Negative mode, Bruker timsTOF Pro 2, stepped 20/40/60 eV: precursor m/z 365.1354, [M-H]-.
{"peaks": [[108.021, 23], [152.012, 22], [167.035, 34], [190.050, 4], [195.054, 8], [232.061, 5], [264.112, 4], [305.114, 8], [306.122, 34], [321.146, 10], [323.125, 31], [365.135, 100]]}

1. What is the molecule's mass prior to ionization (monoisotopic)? 366.1427
2. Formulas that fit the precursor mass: C17H22N2O7 (-0.1 ppm), C10H19F5N6O3 (-3.3 ppm), C15H27ClF4OS (+5.3 ppm), C19H16F2N6 (+6.1 ppm), C20H24ClFO3 (+7.9 ppm); 93 CHNOPSFCl formulas within 10 ppm
3. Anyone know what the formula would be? C17H22N2O7
4. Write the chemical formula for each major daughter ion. 323.125 C15H19N2O6-; 321.146 C16H21N2O5-; 306.122 C15H18N2O5-; 305.114 C15H17N2O5-; 195.054 C9H9NO4-; 167.035 C8H7O4-; 152.012 C7H4O4-; 108.021 C6H4O2-
5. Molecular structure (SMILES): COc1ccc(O)c(C(=O)N2CCOC(CN(CC(=O)O)C(C)=O)C2)c1
